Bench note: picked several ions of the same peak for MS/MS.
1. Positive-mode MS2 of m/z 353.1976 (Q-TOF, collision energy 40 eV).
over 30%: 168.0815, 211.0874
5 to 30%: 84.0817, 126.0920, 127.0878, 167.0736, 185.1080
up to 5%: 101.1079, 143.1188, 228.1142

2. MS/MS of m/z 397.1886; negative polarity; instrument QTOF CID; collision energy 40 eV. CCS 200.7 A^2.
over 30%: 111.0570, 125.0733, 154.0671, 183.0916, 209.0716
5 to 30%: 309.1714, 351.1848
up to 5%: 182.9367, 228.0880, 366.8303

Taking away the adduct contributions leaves 352.1903 from 353.1976 as [M+H]+; 352.1904 from 397.1886 as [M+HCOO]-.
{"formula": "C20H24N4O2", "fragments": "from the [M+HCOO]- precursor, 351.1848 C20H23N4O2-; 209.0716 C13H9N2O-; 154.0671 C11H8N-; 125.0733 C6H9N2O-; 111.0570 C5H7N2O-", "smiles": "C(=O)(NCc1cccc(-c2cccnc2)c1)NC1CCN(C(C)=O)CC1", "name": "3-(1-acetylpiperidin-4-yl)-1-{[3-(pyridin-3-yl)phenyl]methyl}urea"}
